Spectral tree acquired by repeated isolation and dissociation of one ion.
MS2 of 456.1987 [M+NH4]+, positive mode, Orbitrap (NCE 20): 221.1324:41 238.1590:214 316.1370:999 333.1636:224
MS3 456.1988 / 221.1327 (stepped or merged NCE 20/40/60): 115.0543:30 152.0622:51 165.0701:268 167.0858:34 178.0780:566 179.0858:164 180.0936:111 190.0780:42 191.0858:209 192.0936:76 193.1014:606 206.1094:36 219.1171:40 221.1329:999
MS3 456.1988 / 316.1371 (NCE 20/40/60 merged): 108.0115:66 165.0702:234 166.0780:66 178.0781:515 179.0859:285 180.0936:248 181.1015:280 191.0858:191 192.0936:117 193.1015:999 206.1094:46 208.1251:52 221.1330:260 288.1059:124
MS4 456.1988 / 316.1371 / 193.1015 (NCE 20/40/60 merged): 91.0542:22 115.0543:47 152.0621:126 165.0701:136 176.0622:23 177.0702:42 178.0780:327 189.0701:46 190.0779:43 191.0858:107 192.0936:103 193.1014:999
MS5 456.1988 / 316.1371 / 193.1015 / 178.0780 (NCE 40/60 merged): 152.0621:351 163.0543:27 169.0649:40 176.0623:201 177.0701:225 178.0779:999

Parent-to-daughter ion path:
C21H34N3O4S2+, minus C4H17N3O4S2 gives C17H17+
C21H34N3O4S2+, minus C3H12N2O2S gives C18H22NO2S+, minus C3H9NO2S gives C15H13+, minus CH3 gives C14H10+
{"formula": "C21H30N2O4S2", "class": "Biphenyls and derivatives", "smiles": "c1(C(C)CNS(=O)(=O)C(C)C)ccc(-c2ccc(CCNS(C)(=O)=O)cc2)cc1", "name": "Mibampator"}
